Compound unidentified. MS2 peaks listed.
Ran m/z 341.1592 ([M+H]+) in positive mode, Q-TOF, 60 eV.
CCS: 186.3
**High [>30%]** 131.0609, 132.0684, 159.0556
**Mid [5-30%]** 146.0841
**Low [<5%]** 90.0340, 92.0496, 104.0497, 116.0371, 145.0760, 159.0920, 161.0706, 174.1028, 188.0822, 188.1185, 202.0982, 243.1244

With [M+H]+ as the ion type, we get M = 341.1592 - 1.0073 = 340.1519.
Accurate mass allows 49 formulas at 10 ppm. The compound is C16H19F3N4O (+2.4 ppm, 8 rings plus double bonds).
Fragment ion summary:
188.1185 C11H14N3+, loss of C5H6F3NO
188.0822 C10H10N3O+, loss of C6H10F3N
159.0556 C9H7N2O+, loss of C7H13F3N2
132.0684 C8H8N2+, loss of C8H12F3N2O
131.0609 C8H7N2+, loss of C8H13F3N2O
92.0496 C6H6N+, loss of C10H14F3N3O
Explained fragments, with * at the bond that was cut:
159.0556 *C(=O)c1ccc2c(c1)ncn2C
132.0684 *c1ccc2c(c1)ncn2C
131.0609 *c1ccc2c(c1)ncn2C
Result: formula C16H19F3N4O, SMILES CC(N1CCN(C(=O)c2ccc3c(c2)ncn3C)CC1)C(F)(F)F
